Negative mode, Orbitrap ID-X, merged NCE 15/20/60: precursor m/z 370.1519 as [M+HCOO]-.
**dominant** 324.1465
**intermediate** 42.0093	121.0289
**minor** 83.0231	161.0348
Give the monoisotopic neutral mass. 325.1539. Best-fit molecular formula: C17H19N5O2. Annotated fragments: 324.1465 C17H18N5O2-. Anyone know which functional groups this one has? benzene ring. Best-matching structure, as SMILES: CCOc1cccc(CNc2nn[nH]n2)c1OCc1ccccc1.
